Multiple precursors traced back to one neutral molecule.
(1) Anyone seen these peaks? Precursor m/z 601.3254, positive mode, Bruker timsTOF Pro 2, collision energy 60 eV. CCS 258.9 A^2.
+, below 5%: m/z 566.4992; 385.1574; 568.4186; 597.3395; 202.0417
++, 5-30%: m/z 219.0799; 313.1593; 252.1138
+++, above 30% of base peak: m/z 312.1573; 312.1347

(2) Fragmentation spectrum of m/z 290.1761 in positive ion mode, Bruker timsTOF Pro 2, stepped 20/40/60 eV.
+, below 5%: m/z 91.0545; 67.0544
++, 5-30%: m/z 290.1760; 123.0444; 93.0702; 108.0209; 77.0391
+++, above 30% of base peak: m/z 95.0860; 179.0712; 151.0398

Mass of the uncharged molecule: 289.1681 from 601.3254 as [2M+Na]+, 289.1688 from 290.1761 as [M+H]+.
{"formula": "C17H23NO3", "fragments": "from the [2M+Na]+ precursor, 312.1573 C17H23NNaO3+", "smiles": "CCOc1ccc(C(=O)NC(C2CC2)C2CC2)cc1OC"}
